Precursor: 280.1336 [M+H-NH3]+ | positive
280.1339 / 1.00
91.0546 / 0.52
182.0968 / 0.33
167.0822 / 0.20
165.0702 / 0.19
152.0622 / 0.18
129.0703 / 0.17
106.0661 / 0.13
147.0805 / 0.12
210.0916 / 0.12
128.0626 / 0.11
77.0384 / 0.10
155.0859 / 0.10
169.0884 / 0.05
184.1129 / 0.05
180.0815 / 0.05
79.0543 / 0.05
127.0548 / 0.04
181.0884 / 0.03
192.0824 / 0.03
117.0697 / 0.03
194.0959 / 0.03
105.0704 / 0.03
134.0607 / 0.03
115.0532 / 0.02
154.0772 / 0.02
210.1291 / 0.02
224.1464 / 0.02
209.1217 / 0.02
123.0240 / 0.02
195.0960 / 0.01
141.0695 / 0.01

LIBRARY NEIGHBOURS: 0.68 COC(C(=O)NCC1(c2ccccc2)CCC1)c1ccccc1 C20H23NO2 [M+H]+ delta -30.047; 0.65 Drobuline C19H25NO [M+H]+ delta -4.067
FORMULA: C18H20N2O2
FRAGMENTS: 147.0805 C10H11O+; 129.0703 C10H9+; 128.0626 C10H8+; 106.0661 C7H8N+; 91.0546 C7H7+
DIAGNOSTIC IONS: 91.0546 = benzyl/tropylium, 77.0384 = phenyl
GROUPS: amide; benzene ring
SMILES: C(CCC(=O)Nc1ccc(C)c(C(N)=O)c1)c1ccccc1
NAME: 2-methyl-5-(4-phenylbutanamido)benzamide
INSTRUMENT: Bruker timsTOF Pro 2
COLLISION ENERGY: stepped 20/40/60 eV
CCS: 164.8
